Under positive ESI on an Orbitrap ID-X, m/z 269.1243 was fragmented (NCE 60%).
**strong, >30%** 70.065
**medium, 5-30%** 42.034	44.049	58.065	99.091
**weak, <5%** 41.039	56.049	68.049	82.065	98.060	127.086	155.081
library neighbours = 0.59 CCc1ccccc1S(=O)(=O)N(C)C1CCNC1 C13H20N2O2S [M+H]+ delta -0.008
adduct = [M+H]+
neutral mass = 268.1172
formula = C11H16N4O4
fragments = 99.091 C5H11N2+; 70.065 C4H8N+; 58.065 C3H8N+; 44.049 C2H6N+; 42.034 C2H4N+
rdbe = 6
class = Carboxylic acids and derivatives / Amino acids, peptides, and analogues
groups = imide, tertiary amine, piperazine
name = Dexrazoxane
smiles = CC(CN1CC(=O)NC(=O)C1)N1CC(=O)NC(=O)C1
